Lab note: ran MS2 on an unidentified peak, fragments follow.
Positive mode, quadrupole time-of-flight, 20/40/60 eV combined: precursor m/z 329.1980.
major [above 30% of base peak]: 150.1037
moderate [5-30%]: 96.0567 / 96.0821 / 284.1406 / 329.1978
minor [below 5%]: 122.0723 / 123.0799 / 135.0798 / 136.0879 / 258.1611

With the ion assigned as [M+H]+, the free molecule has mass 329.1980 - 1.0073 = 328.1907.
30 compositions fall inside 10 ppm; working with C18H24N4O2 (+2.4 ppm; RDBE 9).
How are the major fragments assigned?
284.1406 C16H18N3O2+, loss of dimethylamine or ethylamine (C2H7N)
258.1611 C15H20N3O+, loss of C3H5NO
150.1037 C8H12N3+, loss of C10H13NO2
136.0879 C7H10N3+, loss of C11H15NO2
96.0567 C4H6N3+, loss of C14H19NO2
Explained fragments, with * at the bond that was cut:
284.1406 *C(=O)c1cccc(C)c1OCc1nnc2n1CCCCC2
258.1611 *c1cccc(C)c1OCc1nnc2n1CCCCC2
150.1037 *Cc1nnc2n1CCCCC2
136.0879 *c1nnc2n1CCCCC2
All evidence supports C18H24N4O2 with the connectivity C(=O)(NCC)c1cccc(C)c1OCc1nnc2n1CCCCC2.
